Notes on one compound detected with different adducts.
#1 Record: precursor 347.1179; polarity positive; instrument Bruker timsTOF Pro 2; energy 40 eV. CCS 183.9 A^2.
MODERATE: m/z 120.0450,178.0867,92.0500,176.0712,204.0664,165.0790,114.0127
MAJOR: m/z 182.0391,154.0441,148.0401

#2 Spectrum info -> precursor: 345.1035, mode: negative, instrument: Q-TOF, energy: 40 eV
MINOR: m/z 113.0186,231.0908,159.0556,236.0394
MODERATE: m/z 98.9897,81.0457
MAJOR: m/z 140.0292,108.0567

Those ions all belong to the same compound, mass 346.1106 from 347.1179 as [M+H]+, 346.1108 from 345.1035 as [M-H]-.
Q: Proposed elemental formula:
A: C16H18N4O3S
Q: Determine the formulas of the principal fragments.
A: from the [M+H]+ precursor, 182.0391 C7H8N3OS+; 178.0867 C10H12NO2+; 154.0441 C6H8N3S+; 148.0401 C8H6NO2+; 120.0450 C7H6NO+
Q: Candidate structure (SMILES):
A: C=CCn1cnnc1SCC(=O)Nc1ccc2c(c1)OCCCO2
